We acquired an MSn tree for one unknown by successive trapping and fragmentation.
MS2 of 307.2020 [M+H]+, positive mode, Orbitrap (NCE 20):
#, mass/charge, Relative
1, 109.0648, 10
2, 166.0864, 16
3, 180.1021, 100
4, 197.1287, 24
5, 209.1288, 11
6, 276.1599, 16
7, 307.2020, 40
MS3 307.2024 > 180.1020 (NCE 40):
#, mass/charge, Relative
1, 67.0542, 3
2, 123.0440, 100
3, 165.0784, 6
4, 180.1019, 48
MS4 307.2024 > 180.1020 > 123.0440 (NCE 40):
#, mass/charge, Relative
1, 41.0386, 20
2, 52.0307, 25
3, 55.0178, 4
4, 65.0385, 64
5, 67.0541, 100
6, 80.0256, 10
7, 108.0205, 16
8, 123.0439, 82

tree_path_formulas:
C17H27N2O3+ -(C7H13NO)-> C10H14NO2+ -(C3H7N)-> C7H7O2+
1. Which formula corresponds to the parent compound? C17H26N2O3
2. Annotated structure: CCc1ccc(C(=O)N2CCN(C)C3(CCOCC3)CC2)o1
